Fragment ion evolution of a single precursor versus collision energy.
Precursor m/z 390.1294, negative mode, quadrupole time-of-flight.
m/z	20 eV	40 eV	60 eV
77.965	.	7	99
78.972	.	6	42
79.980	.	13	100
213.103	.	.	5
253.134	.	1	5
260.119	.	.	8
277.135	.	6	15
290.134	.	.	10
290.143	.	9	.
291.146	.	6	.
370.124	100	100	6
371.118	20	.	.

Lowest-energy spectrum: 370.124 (C19H20N3O3S-) on top. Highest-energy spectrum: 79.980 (H2NO2S-) on top.
Question: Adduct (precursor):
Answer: [M-H]-
Question: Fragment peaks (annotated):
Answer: 370.124 C19H20N3O3S-; 277.135 C18H17N2O-; 79.980 H2NO2S-; 78.972 HNO2S-; 77.965 NO2S-
Question: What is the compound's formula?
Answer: C19H22FN3O3S
Question: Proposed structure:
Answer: Cc1[nH]c(C(=O)N2CC3(CCCC3)c3cccc(F)c32)c(C)c1S(N)(=O)=O
